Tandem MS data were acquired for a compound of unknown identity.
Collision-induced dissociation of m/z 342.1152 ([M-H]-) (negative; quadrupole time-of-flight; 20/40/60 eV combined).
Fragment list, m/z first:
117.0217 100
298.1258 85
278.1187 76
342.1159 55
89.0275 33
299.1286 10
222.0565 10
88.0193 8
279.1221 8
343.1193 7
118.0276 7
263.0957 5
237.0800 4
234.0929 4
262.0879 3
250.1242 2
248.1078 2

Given [M-H]-, one obtains M = 342.1152 + 1.0073 = 343.1225 Da.
66 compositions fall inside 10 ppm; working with C19H18FNO4 (+1.4 ppm; RDBE 11).
Fragment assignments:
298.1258 C18H17FNO2-, loss of carbon dioxide (CO2)
278.1187 C18H16NO2-, loss of CHFO2
263.0957 C17H13NO2-, loss of C2H4FO2
237.0800 C15H11NO2-, loss of C4H6FO2
117.0217 C7H3NO-, loss of C12H14FO3
Interpreted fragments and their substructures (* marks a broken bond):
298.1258 *c1ccc(C(=O)NC(c2ccc(OC)cc2)C2CC2)c(F)c1
278.1187 *c1ccc(C(=O)NC(c2ccc(OC)cc2)C2CC2)c(*)c1
Identified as c1(C(=O)NC(c2ccc(OC)cc2)C2CC2)ccc(C(=O)O)cc1F (molecular formula C19H18FNO4).
